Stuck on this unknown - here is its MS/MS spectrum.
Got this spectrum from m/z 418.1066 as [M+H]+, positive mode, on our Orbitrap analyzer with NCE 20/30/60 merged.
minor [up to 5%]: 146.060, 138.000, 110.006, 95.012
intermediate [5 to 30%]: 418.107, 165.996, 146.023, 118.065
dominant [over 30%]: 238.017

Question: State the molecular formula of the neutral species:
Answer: C19H19N3O6S
Question: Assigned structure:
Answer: O=C(c1cccc(N2C(=O)CCS2(=O)=O)c1)N1CCN(C(=O)c2ccco2)CC1
